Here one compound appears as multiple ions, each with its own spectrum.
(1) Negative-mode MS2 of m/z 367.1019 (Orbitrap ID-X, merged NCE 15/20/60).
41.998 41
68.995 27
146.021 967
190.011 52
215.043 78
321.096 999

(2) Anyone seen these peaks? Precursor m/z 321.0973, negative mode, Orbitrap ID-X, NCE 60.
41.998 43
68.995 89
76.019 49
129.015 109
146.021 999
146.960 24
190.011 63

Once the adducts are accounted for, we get 322.1037 from 367.1019 as [M+HCOO]-, 322.1046 from 321.0973 as [M-H]-.
FORMULA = C15H13F3N4O
FRAGMENTS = from the [M-H]- precursor, 76.019 C5H2N-, 68.995 CF3-, 41.998 CNO-
SMILES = O=C(NC1CN(c2ccccn2)C1)c1ccc(C(F)(F)F)nc1
